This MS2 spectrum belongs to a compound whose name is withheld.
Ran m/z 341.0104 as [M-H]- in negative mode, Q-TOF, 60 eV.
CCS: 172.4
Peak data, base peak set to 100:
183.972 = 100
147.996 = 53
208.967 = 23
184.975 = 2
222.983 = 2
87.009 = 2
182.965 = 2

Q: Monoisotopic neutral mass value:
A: 342.0174
Q: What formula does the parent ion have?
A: C14H11Cl2N2O4-
Q: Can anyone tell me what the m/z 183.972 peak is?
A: C8H4Cl2N-
Q: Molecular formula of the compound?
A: C14H12Cl2N2O4
Q: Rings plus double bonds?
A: 9
Q: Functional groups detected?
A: carboxylic acid, amide, benzene ring, indole, morpholine, aryl chloride
Q: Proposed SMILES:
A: O=C(O)C1CN(C(=O)c2[nH]c3ccc(Cl)cc3c2Cl)CCO1
